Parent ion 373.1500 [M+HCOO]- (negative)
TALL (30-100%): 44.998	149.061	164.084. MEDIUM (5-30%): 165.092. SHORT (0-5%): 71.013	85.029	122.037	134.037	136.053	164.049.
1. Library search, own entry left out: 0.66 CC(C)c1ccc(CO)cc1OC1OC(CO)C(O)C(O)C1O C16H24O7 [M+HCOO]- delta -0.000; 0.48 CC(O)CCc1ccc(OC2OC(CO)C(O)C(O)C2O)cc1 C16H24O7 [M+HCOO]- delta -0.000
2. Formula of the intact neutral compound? C16H24O7
3. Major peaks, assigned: 165.092 C10H13O2-, 164.084 C10H12O2-, 149.061 C9H9O2-, 44.998 CHO2-
4. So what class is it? Carbohydrates and carbohydrate conjugates
5. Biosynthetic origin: Terpenoids > Monoterpenoids
6. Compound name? Zataroside B
7. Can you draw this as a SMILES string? Cc1cc(O)c(C(C)C)cc1OC1OC(CO)C(O)C(O)C1O
8. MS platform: Orbitrap ID-X
9. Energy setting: NCE 60
